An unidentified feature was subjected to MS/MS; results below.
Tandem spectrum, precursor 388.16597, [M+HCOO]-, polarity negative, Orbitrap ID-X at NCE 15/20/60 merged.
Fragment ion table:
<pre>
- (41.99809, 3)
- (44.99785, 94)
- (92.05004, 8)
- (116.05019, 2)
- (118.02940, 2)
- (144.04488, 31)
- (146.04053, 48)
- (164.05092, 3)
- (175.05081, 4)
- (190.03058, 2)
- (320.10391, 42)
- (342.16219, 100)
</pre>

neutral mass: 343.1696
precursor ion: C20H23FN3O4-
fragments: 342.16219 C19H21FN3O2-, 146.04053 C9H5FN-, 92.05004 C6H6N-
neutral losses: CH2O2 (formic acid from the adduct) to 342.16219
diagnostic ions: 41.99809 = cyanate
formula: C19H22FN3O2
rdbe: 10
groups: amide; tertiary amine; benzene ring; pyridine; aryl fluoride
smiles: O=C(NCC1CCN1C1CCOCC1)c1cc(F)c2ncccc2c1
